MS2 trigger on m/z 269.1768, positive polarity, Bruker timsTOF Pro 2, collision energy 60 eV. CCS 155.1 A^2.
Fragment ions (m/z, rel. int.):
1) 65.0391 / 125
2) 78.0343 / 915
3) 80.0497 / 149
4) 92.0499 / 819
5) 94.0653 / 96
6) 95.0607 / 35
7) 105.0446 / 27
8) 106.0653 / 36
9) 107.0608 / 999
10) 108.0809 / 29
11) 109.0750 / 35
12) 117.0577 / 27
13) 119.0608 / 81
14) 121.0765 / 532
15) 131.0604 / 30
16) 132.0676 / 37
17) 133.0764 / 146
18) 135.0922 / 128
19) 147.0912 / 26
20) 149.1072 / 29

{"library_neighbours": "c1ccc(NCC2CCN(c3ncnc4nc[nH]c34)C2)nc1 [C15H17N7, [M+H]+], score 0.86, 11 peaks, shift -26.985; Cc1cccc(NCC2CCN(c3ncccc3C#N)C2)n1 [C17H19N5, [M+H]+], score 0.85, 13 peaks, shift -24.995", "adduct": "[M+H]+", "candidate_formulas": "C16H20N4 (+2.7 ppm), C12H25FO5 (+3.4 ppm), C15H24O4 (+7.7 ppm), C12H26ClFN2O (-8.4 ppm); 11 CHNOPSFCl formulas within 10 ppm", "formula": "C16H20N4", "fragments": "107.0608 C6H7N2+, 92.0499 C6H6N+, 78.0343 C5H4N+", "rdbe": "9", "groups": "pyridine", "smiles": "Cc1cccc(N2CCCN(c3ccccn3)CC2)n1", "name": "1-(6-methylpyridin-2-yl)-4-(pyridin-2-yl)-1,4-diazepane"}
